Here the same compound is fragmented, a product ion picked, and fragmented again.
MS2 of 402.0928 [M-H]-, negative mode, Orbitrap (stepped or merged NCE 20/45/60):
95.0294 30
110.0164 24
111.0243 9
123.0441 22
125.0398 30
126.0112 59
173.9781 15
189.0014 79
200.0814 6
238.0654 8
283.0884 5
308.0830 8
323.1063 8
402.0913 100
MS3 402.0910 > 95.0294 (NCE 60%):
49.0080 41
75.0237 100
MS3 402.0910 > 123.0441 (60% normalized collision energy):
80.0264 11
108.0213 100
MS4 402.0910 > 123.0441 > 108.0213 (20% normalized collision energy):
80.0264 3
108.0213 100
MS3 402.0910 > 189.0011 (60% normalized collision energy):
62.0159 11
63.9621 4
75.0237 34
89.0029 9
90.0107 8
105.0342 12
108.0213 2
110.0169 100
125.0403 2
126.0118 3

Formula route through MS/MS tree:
C19H17FN3O4S- -(C13H13N3O4S)-> C6H4F-
From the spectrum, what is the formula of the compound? C19H18FN3O4S. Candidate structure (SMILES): c1(C)ccc(-c2ccc(OC)nn2)cc1NS(=O)(=O)c1ccc(OC)c(F)c1.
